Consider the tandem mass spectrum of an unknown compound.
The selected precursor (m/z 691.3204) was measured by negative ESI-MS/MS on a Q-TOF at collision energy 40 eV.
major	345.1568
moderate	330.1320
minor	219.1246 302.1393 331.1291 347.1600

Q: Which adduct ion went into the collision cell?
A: [2M-H]-
Q: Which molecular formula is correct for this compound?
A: C17H22N4O4
Q: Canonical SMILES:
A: COCc1n[nH]c(C2CN(C(=O)c3ccc(OC)o3)CC2C2CC2)n1
